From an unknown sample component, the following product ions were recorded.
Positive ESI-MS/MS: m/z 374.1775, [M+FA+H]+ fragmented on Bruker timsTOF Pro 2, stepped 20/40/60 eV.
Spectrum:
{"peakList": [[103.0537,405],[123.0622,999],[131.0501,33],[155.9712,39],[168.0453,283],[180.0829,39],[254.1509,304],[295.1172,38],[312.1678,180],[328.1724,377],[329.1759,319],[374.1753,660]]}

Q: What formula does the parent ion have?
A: C21H25FNO4+
Q: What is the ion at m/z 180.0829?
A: C10H11FNO+
Q: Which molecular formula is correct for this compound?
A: C20H22FNO2
Q: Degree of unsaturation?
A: 10
Q: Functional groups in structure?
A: amide; alcohol; benzene ring; aryl fluoride
Q: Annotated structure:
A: Cc1ccc(F)c(CN(C)C(=O)C2(O)CCc3ccccc3C2)c1
